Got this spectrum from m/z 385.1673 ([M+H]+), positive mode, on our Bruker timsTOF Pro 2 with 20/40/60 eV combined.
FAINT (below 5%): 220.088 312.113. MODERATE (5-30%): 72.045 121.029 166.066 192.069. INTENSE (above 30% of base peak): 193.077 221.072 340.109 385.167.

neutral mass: 384.1586
formula: C23H20N4O2
fragments: 340.109 C21H14N3O2+; 221.072 C14H9N2O+; 193.077 C13H9N2+; 192.069 C13H8N2+; 166.066 C12H8N+; 72.045 C3H6NO+
neutral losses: C2H7N (dimethylamine or ethylamine) to 340.109
smiles: CN(C)C(=O)c1ccc(NC(=O)c2ccc(-n3cnc4ccccc43)cc2)cc1
